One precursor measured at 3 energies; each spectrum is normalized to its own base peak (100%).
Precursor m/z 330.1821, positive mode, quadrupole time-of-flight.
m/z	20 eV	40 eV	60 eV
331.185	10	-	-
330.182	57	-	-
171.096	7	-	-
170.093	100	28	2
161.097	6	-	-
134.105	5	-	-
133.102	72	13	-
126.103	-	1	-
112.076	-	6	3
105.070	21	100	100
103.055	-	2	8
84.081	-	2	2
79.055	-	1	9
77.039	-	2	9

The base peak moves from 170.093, C7H12N3O2+, at the lowest energy to 105.070, C8H9+, at the highest.
adduct	[M+H]+
fragments	170.093 C7H12N3O2+, 133.102 C10H13+, 105.070 C8H9+
formula	C18H23N3O3
name	5-{1-[2-methyl-3-(2-methylphenyl)propanoyl]piperidin-4-yl}-2,3-dihydro-1,3,4-oxadiazol-2-one
smiles	Cc1ccccc1CC(C)C(=O)N1CCC(c2n[nH]c(=O)o2)CC1
